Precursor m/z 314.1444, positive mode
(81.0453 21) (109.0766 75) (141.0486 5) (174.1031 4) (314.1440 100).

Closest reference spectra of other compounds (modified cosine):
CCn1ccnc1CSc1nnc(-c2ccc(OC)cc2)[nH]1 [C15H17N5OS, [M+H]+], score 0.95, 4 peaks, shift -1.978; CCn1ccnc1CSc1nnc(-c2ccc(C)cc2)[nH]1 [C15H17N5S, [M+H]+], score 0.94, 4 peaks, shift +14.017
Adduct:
[M+H]+
Formulas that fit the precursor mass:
C16H19N5S (+3.2 ppm), C8H15F4N9 (-4.9 ppm), C14H21FN3O2P (+5.1 ppm), C11H25FN3O2PS (-5.7 ppm); 31 CHNOPSFCl formulas within 10 ppm
Best-fit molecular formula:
C16H19N5S
Precursor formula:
C16H20N5S+
Formula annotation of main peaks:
174.1031 C10H12N3+, 141.0486 C6H9N2S+, 109.0766 C6H9N2+, 81.0453 C4H5N2+
Inferred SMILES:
CCc1ccc(-c2nnc(SCc3nccn3CC)[nH]2)cc1
Identified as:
3-{[(1-ethyl-1H-imidazol-2-yl)methyl]sulfanyl}-5-(4-ethylphenyl)-4H-1,2,4-triazole
Which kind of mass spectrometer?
Bruker timsTOF Pro 2
Which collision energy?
stepped 20/40/60 eV
Collision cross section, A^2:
177.8
